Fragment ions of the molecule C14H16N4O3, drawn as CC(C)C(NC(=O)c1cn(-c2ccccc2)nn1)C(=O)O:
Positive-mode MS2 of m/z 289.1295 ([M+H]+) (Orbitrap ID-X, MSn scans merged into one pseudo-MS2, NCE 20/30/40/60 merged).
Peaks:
mass/charge;height [%]
144.0443;100
89.0386;57
116.0494;49
112.0756;37
243.1242;35
118.0651;33
187.1231;20
162.0550;19
91.0542;18
161.0710;18
63.0229;12
215.1181;11
